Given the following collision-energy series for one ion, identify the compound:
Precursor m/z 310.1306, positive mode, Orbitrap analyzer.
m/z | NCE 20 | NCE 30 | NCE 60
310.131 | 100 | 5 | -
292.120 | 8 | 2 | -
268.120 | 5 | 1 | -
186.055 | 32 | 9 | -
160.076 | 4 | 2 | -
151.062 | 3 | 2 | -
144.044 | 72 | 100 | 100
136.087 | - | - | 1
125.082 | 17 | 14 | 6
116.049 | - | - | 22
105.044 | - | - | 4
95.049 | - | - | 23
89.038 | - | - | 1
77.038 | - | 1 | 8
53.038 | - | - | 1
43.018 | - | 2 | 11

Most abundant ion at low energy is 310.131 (C16H16N5O2+); at high energy it is 144.044 (C9H6NO+).
What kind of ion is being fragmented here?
[M+H]+
Annotate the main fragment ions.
186.055 C11H8NO2+; 144.044 C9H6NO+; 125.082 C5H9N4+; 116.049 C8H6N+
Molecular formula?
C16H15N5O2
Can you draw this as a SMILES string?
c1ccc(-c2noc(C)c2C(=O)Nc2nncn2C2CC2)cc1
